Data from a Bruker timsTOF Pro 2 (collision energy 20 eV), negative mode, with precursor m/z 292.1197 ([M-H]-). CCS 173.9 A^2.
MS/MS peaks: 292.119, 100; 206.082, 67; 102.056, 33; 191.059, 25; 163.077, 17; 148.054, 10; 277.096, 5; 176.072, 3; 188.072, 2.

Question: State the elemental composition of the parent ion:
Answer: C15H18NO5-
Question: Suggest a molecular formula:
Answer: C15H19NO5
Question: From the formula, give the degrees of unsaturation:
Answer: 7
Question: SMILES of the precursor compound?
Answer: COc1ccc2c(c1)CC(C(=O)NCC(C)C(=O)O)CO2
